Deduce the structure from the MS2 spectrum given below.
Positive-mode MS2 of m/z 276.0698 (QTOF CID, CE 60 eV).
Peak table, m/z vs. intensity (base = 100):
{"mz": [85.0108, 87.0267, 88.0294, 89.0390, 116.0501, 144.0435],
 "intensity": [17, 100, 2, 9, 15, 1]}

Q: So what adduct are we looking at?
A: [M+H]+
Q: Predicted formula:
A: C14H13NO3S
Q: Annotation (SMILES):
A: O=C(OC1CCSC1)c1coc(-c2ccccc2)n1
